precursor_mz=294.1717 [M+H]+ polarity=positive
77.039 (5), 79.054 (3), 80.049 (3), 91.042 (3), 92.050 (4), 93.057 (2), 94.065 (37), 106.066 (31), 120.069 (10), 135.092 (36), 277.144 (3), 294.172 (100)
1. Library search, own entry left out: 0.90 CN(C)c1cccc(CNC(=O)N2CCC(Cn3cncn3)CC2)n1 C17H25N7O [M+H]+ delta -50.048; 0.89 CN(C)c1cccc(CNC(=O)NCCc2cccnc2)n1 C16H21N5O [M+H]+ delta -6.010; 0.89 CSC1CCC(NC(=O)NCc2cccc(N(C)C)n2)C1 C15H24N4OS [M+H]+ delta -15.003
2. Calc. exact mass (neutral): 293.1640
3. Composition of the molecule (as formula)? C17H19N5
4. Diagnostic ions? 77.039 = phenyl
5. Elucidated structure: n1c(CNc2ncnc3ccc(C)cc23)cccc1N(C)C
6. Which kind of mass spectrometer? Bruker timsTOF Pro 2
7. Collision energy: stepped 20/40/60 eV
8. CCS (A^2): 169.7
